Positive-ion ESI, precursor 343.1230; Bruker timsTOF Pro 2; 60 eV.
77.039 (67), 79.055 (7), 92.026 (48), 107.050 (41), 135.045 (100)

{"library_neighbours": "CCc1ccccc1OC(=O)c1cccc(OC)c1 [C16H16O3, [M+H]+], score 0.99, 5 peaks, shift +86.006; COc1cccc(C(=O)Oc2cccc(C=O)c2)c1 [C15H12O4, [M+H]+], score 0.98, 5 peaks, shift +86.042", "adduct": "[M+H]+", "formula": "C17H18N4O2S", "precursor_ion": "C17H19N4O2S+", "smiles": "N#Cc1c(C)nsc1N1CCN(C(=O)c2ccc(OC)cc2)CC1"}
